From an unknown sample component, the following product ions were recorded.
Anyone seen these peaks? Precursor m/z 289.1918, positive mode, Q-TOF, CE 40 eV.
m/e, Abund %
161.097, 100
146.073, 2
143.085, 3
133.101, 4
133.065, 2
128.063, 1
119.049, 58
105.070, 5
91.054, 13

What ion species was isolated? [M+H]+
What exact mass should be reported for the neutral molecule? 288.1838
Which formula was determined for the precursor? C17H25N2O2+
List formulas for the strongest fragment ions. 161.097 C11H13O+, 119.049 C8H7O+, 91.054 C7H7+
Formula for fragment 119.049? C8H7O+
Neutral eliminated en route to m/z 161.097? C6H12N2O
Identify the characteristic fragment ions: 91.054 = benzyl/tropylium
Formula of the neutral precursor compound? C17H24N2O2
In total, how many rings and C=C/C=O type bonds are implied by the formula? 7
Detected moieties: amide, tertiary amine, benzene ring, piperidine
Connectivity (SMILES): N1(Cc2cccc3c2OC(C)(C)C3)CCCC(C(N)=O)C1
